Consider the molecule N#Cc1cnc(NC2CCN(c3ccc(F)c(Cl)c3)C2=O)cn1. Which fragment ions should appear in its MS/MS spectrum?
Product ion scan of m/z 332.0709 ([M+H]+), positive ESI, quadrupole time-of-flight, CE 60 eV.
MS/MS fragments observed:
Faint: [74.016, 102.035, 120.056 [C6H6N3+], 135.049 [C8H6FN+], 138.011]
Moderate: [95.030 [C6H4F+], 108.984 [C6H2Cl+], 122.041 [C7H5FN+], 128.991 [C6H3ClF+], 148.056 [C9H7FN+], 156.002 [C7H4ClFN+], 156.998]
Intense: [123.048 [C7H6FN+], 129.999 [C6H4ClF+], 158.018 [C7H6ClFN+]]
CCS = 181.1
